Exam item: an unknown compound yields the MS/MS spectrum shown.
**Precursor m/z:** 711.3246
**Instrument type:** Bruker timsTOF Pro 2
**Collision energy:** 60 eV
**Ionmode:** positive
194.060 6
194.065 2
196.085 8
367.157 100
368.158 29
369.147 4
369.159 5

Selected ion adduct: [2M+Na]+. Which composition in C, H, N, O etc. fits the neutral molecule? C18H24N4OS. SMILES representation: CCc1ccccc1-n1cnnc1SCC(=O)NC1CCCCC1.
